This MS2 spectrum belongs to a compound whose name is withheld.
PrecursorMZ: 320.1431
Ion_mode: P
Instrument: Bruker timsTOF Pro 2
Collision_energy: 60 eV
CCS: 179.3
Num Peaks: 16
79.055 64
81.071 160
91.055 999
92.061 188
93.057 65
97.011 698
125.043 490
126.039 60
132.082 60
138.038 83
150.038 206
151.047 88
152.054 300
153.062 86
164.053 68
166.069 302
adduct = [M+H]+
neutral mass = 319.1354
precursor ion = C16H22N3O2S+
fragments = 166.069 C9H12NS+; 125.043 C7H9S+; 97.011 C5H5S+
formula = C16H21N3O2S
rdbe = 8
groups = amide; nitrile; thiazole
smiles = Cc1nc2c(s1)CCCC2CNC(=O)C1(C#N)CCOCC1
name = 4-cyano-N-[(2-methyl-4,5,6,7-tetrahydro-1,3-benzothiazol-4-yl)methyl]oxane-4-carboxamide
